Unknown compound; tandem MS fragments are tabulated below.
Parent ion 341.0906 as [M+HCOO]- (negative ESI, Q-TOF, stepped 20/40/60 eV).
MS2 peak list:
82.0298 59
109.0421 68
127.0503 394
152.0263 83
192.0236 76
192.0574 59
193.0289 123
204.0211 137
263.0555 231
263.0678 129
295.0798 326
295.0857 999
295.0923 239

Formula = C14H17ClN2O3
Smiles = COC(CNC(=O)C1CCC(=O)N1)c1cccc(Cl)c1
